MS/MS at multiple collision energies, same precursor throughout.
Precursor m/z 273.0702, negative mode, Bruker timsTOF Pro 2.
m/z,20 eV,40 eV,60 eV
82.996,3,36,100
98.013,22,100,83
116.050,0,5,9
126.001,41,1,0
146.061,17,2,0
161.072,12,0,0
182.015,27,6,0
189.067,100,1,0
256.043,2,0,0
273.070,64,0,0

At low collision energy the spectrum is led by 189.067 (C10H9N2O2-); at high energy, 82.996 (C4H3S-) takes over.
ADDUCT: [M-H]-
FRAGMENTS: 189.067 C10H9N2O2-, 182.015 C7H6N2O2S-, 161.072 C9H9N2O-, 146.061 C9H8NO-, 126.001 C5H4NOS-, 98.013 C3H2N2O2-, 82.996 C4H3S-
FORMULA: C14H14N2O2S
SMILES: NC(=O)C(Cc1ccccc1)NC(=O)c1cccs1
